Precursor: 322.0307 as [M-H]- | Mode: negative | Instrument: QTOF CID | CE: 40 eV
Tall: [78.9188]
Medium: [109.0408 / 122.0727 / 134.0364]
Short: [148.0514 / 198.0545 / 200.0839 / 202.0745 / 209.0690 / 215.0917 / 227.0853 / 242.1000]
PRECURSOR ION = C12H13BrN5O-
DIAGNOSTIC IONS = 78.9188 = bromide
FORMULA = C12H14BrN5O
SMILES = Cc1cc(=O)[nH]c(CNc2nc(C)nc(C)c2Br)n1
